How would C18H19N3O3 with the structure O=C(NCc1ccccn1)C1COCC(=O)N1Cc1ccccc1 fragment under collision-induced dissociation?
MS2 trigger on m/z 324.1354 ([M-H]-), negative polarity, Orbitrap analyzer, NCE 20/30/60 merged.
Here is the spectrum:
large | 132.0811 324.1351
medium | 133.0401 164.0709 165.0661 176.0710 190.0865
small | 41.9980 91.0547 130.0655 161.0710 162.0552 163.0510 172.0761 266.1289
